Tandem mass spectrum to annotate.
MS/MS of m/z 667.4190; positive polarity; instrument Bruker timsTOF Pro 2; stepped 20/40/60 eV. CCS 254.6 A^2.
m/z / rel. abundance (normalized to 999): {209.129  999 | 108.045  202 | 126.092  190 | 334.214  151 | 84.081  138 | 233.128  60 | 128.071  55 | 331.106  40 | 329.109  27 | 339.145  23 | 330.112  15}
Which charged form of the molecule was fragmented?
[2M+H]+
What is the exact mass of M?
333.2052
Precursor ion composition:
C36H55N6O6+
Which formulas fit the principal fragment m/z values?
209.129 C11H17N2O2+, 126.092 C7H12NO+, 108.045 C6H6NO+
Annotate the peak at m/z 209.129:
C11H17N2O2+
Key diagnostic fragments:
84.081 = tetrahydropyridinium (piperidine type)
From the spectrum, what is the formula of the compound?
C18H27N3O3
In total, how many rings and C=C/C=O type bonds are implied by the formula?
7
Which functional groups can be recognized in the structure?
amide, methoxy, piperidine, pyrrolidine
Give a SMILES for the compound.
COC1CCN(C(=O)c2ccc(C3CCCCN3C(C)=O)n2C)C1
